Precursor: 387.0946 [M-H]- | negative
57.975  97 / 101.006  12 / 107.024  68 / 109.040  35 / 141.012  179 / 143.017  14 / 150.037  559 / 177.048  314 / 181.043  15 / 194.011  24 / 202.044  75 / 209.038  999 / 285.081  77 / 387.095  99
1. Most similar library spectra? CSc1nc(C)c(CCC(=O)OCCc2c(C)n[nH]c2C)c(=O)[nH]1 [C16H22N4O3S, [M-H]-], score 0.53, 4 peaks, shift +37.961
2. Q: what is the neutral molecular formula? C18H20N4O2S2
3. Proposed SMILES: CCC(Sc1nc(=O)cc(C)[nH]1)C(=O)Nc1sc2c(c1C#N)CCCC2
4. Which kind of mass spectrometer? Orbitrap ID-X
5. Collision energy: merged NCE 15/20/60
